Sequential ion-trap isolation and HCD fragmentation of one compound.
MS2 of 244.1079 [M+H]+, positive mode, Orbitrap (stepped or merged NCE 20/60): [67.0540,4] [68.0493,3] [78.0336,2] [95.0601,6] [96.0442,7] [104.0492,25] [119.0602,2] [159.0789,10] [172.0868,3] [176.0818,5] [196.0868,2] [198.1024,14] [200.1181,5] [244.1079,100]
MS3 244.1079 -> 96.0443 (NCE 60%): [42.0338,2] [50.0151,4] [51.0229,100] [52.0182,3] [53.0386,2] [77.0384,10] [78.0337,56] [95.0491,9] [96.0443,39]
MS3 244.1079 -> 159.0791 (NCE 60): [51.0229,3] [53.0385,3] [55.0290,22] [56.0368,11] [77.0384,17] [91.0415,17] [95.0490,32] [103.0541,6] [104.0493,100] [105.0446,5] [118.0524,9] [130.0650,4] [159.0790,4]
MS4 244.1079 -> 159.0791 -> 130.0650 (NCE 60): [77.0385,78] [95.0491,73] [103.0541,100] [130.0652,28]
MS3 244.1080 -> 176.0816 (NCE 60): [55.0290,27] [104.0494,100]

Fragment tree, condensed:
C13H14N3O2+ -(C4H5O2)-> C9H9N3+ -(HN2)-> C9H8N+
{"formula": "C13H13N3O2", "smiles": "O=C(O)C1CCc2nnc(-c3ccccc3)n2C1"}
